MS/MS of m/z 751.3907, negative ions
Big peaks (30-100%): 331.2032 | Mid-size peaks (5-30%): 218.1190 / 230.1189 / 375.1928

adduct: [2M-H]-
neutral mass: 376.1998
formula: C20H28N2O5
smiles: CC(C)(C)C(=O)N1CCCC(C(=O)NC(C(=O)O)c2ccc(OC)cc2)C1
instrument: Bruker timsTOF Pro 2
collision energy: 40 eV
ccs: 279.7
